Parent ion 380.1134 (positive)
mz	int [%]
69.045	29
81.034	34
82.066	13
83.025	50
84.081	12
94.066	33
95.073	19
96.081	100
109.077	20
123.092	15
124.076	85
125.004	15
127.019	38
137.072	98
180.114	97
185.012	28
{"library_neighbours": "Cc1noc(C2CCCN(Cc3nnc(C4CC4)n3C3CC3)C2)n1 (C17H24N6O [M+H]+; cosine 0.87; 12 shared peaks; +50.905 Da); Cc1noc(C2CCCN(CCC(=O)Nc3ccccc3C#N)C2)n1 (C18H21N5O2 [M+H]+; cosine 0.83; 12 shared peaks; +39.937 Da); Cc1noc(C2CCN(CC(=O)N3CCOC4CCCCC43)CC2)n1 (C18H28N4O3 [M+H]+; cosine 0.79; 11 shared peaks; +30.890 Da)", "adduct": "[M+H]+", "candidate_formulas": "C14H22F5NOS2 (-0.5 ppm), C14H23ClN3O5P (-0.7 ppm), C22H21NOS2 (-0.9 ppm), C18H18FNO7 (-1.6 ppm), C16H18ClN5O4 (+3.7 ppm); 127 CHNOPSFCl formulas within 10 ppm", "formula": "C16H18ClN5O4", "precursor_ion": "C16H19ClN5O4+", "smiles": "Cc1noc(C2CCCN(CC(=O)Nc3ccc(Cl)cc3[N+](=O)[O-])C2)n1", "instrument": "Bruker timsTOF Pro 2", "collision_energy": "60 eV", "ccs": "193.7"}
